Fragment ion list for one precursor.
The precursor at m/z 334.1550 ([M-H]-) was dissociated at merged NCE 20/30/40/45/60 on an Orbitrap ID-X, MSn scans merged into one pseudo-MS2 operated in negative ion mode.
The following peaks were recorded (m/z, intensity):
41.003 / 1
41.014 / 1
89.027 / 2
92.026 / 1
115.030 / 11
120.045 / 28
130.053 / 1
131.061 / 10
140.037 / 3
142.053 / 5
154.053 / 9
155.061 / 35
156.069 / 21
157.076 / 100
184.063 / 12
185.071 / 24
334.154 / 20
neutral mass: 335.1634
formula: C20H21N3O2
rdbe: 12
smiles: CCOc1ccc(N2CC(c3nc4ccc(C)cc4[nH]3)CC2=O)cc1
